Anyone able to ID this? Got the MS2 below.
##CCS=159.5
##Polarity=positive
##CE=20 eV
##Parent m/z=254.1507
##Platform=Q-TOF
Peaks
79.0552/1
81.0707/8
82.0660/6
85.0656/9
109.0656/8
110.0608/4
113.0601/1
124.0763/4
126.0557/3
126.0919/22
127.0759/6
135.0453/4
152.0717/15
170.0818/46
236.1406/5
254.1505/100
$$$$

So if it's [M+H]+, the molecule itself is 254.1507 - 1.0073 = 253.1434 Da.
Exam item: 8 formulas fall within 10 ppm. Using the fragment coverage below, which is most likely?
C12H19N3O3 +3.1 ppm, 96%
C10H24NO4P -3.4 ppm, 10%
C10H21F2N3S +3.9 ppm, 42%
C7H20ClN7O +6.5 ppm, 56%
Best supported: C12H19N3O3, mass error +3.1 ppm, RDBE 5.
The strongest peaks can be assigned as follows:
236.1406 C12H18N3O2+, loss of water (H2O)
127.0759 C7H11O2+, loss of C5H9N3O
126.0919 C7H12NO+, loss of C5H8N2O2
124.0763 C7H10NO+, loss of C5H10N2O2
110.0608 C6H8NO+, loss of C6H12N2O2
109.0656 C7H9O+, loss of C5H11N3O2
85.0656 C5H9O+, loss of C7H11N3O2
82.0660 C5H8N+, loss of C7H12N2O3
81.0707 C6H9+, loss of C6H11N3O3
Candidate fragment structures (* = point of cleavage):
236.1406 *C(=O)CC1CN(c2nc(C(C)C)no2)CC1C
127.0759 *CC(C)C(C*)CC(=O)O
126.0919 *C(=O)CC1CN(*)CC1C
124.0763 *C(=O)CC1CN(*)CC1C
Conclusion: rac-2-[(3R,4R)-4-methyl-1-[3-(propan-2-yl)-1,2,4-oxadiazol-5-yl]pyrrolidin-3-yl]acetic acid, C12H19N3O3, CC(C)c1noc(N2CC(C)C(CC(=O)O)C2)n1.
